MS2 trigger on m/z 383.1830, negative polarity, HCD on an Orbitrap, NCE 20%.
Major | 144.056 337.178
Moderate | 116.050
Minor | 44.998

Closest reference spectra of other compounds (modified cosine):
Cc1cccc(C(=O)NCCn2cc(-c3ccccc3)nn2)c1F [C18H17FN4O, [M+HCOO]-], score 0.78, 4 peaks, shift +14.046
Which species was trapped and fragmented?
[M+HCOO]-
Monoisotopic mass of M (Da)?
338.1855
Molecular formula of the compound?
C18H22N6O
Peak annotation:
337.178 C18H21N6O-, 144.056 C8H6N3-
Name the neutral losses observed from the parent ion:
CH2O2 (formic acid from the adduct) to 337.178
Functional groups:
amide; benzene ring; pyrazole
Tentative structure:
CC(C)c1cc(C(=O)NCCn2cc(-c3ccccc3)nn2)n(C)n1
